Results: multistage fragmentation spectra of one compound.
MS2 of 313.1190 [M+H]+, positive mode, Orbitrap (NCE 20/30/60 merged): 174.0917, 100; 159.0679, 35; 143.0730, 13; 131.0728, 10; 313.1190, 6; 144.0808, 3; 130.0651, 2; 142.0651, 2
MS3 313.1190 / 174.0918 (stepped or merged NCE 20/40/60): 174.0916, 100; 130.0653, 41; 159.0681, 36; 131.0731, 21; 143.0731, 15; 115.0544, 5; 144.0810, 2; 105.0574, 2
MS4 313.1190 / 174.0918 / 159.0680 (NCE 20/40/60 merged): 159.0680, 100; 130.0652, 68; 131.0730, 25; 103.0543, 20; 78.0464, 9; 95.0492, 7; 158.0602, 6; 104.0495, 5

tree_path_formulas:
C17H17N2O4+, minus C6H5NO3 gives C11H12NO+, minus CH3 gives C10H9NO+
1. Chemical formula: C17H16N2O4
2. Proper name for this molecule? Piromelatine
3. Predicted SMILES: COc1ccc2[nH]cc(CCNC(=O)c3cc(=O)cco3)c2c1
